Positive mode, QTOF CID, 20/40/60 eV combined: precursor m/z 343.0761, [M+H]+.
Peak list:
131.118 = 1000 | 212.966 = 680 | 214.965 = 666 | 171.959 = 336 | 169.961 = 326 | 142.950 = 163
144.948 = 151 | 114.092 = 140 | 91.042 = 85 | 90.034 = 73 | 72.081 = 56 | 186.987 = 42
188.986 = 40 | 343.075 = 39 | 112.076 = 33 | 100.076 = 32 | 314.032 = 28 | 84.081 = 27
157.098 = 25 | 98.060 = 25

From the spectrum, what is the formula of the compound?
C13H19BrN4O2
Which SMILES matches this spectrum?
CNC(=O)C(C)(C)CNC(=O)Nc1ccc(Br)c(C)n1
